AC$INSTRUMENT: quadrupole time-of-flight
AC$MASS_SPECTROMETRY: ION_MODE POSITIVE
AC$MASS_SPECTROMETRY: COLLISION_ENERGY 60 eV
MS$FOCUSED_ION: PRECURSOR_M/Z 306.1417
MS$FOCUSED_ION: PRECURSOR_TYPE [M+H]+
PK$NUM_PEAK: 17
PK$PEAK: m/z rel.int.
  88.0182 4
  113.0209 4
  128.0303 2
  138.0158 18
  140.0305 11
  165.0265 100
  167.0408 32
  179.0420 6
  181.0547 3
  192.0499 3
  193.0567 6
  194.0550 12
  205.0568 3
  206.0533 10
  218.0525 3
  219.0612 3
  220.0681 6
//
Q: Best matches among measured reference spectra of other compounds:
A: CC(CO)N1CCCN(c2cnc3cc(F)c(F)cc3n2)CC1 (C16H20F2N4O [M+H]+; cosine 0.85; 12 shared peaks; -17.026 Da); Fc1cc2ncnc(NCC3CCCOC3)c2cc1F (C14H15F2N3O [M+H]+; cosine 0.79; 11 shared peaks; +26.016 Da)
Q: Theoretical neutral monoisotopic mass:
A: 305.1340
Q: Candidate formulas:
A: C16H17F2N3O (+1.5 ppm), C8H21F2N5O3S (+3.6 ppm), C12H24N3O2PS (+5.7 ppm), C11H17F6N3 (+5.8 ppm), C10H20ClN7O2 (-7.5 ppm); 25 CHNOPSFCl formulas within 10 ppm
Q: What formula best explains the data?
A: C16H17F2N3O
Q: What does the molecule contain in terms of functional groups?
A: benzene ring, aryl fluoride
Q: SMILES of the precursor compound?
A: n1c(N(CC2CCOC2)C2CC2)cnc2cc(F)c(F)cc12
